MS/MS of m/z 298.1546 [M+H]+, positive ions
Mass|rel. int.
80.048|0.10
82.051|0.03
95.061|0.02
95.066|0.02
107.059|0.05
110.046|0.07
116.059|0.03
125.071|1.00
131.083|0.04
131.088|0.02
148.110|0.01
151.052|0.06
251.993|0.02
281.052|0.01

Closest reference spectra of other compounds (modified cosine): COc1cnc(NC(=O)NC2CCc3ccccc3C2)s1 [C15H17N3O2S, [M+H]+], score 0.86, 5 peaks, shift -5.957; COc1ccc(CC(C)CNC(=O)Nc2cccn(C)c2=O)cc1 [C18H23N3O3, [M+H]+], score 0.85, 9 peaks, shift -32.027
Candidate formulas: C17H19N3O2 (-1.4 ppm), C9H21ClFN7O (-2.3 ppm), C10H24FN5S2 (+5.4 ppm), C16H24ClNO2 (-7.5 ppm), C11H21F2N3O4 (-9.0 ppm); 22 CHNOPSFCl formulas within 10 ppm
Molecular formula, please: C17H19N3O2
What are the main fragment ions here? 151.052 C7H7N2O2+; 125.071 C6H9N2O+; 110.046 C5H6N2O+; 107.059 C6H7N2+; 80.048 C5H6N+
State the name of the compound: 3-(2-methyl-2,3-dihydro-1H-inden-2-yl)-1-(1-methyl-2-oxo-1,2-dihydropyridin-3-yl)urea
Enter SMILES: Cn1cccc(NC(=O)NC2(C)Cc3ccccc3C2)c1=O
Instrument: Bruker timsTOF Pro 2
CE: stepped 20/40/60 eV
Collision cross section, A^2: 260.7
